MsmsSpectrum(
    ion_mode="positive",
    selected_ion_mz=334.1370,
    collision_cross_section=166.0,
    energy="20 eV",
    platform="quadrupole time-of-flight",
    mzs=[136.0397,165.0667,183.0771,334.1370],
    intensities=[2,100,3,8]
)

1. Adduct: [M+H]+
2. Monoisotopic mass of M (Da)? 333.1289
3. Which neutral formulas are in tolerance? C11H25ClFN3O3S (+2.4 ppm), C17H17F2N3O2 (+2.5 ppm), C9H22ClF2N7S (-5.0 ppm), C23H15N3 (+9.4 ppm), C22H17F2N (-9.6 ppm); 54 CHNOPSFCl formulas within 10 ppm
4. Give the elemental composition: C17H17F2N3O2
5. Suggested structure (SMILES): Cc1nn(C)c(=O)c(C(=O)N2CCCc3c(F)ccc(F)c32)c1C
